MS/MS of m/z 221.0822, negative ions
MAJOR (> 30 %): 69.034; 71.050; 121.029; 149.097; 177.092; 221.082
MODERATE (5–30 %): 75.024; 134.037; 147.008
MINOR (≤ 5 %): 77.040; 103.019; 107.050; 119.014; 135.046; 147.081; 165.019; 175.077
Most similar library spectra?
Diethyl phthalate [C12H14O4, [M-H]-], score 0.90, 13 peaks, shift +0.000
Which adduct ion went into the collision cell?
[M-H]-
Formula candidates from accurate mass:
C12H14O4 (+1.2 ppm), C10H16F2OS (+2.2 ppm), C9H15FO5 (-3.9 ppm), C13H10N4 (-4.8 ppm)
MolecularFormula:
C12H14O4
Deduce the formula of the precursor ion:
C12H13O4-
Annotate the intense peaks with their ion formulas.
121.029 C7H5O2-, 71.050 C4H7O-, 69.034 C4H5O-
RDB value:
6
Chemical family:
Benzenoids > Benzene and substituted derivatives
Substance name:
Monobutyl phthalate
Any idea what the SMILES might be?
CCCCOC(=O)c1ccccc1C(=O)O
Name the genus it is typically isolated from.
Oecophylla
Instrument:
Orbitrap ID-X, MSn scans merged into one pseudo-MS2
CE:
merged NCE 20/30/40/60
